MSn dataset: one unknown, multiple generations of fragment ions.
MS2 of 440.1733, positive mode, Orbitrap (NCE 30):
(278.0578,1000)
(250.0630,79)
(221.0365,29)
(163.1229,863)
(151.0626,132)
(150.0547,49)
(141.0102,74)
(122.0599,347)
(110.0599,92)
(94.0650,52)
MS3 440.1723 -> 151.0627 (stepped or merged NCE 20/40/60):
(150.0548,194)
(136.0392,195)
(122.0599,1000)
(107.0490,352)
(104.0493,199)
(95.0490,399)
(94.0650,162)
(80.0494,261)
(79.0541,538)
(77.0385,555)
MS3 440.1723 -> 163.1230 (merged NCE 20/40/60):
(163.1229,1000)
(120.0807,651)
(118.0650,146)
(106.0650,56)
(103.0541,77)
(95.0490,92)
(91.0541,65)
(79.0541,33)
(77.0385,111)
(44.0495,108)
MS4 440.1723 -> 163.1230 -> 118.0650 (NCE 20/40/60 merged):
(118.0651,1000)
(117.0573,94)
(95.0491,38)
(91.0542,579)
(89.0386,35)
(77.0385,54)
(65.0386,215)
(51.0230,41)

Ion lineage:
C24H27ClN3O3+ -(C14H12ClNO3)-> C10H15N2+ -(C2H7N)-> C8H8N+
Identify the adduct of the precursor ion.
[M+H]+
Which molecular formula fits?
C24H26ClN3O3
Connectivity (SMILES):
O=C(COc1ccc(Cl)cc1)NCC(c1ccco1)N1CCN(c2ccccc2)CC1
